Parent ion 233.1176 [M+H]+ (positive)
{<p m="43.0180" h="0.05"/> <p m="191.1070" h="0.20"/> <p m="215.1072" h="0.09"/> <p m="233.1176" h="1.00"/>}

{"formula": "C14H16O3", "groups": "ketone; methoxy; benzene ring", "smiles": "COc1cc2c(cc1C(C)=O)C=CC(C)(C)O2", "name": "Encecalin", "reported_from": "Encelia farinosa, Tithonia diversifolia, Helianthella quinquenervis, Centromadia fitchii, among others", "instrument": "Orbitrap ID-X", "collision_energy": "20% (normalized)"}
